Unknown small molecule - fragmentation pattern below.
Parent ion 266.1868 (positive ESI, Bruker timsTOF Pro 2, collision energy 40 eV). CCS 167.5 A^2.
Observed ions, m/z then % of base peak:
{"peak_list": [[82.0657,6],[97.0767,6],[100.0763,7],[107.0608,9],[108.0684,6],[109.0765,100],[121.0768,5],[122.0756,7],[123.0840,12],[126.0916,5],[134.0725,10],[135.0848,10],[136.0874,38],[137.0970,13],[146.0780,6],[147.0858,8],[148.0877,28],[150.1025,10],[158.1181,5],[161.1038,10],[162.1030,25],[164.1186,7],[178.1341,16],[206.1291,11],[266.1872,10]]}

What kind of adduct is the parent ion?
[M+H]+
What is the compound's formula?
C14H23N3O2
Annotated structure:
Cc1cnc(C)c(N2CC(COC)OC(C)(C)C2)n1
